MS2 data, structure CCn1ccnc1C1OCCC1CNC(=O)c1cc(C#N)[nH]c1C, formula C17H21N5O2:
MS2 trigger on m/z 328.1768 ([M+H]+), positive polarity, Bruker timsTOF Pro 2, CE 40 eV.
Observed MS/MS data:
83.050: 4 (C5H7O+), 109.077: 14 (C6H9N2+), 121.076: 13 (C7H9N2+), 133.040: 69 (C7H5N2O+), 133.077: 5 (C8H9N2+), 136.100: 8 (C8H12N2+), 137.108: 25 (C8H13N2+), 148.100: 20 (C9H12N2+), 149.108: 38 (C9H13N2+), 161.107: 14 (C10H13N2+)
167.118: 100 (C9H15N2O+), 179.118: 39 (C10H15N2O+)
CCS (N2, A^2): 184.4
